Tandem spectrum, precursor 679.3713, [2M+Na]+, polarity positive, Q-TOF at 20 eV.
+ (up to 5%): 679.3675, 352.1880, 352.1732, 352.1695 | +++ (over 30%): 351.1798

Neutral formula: C18H24N4O2.
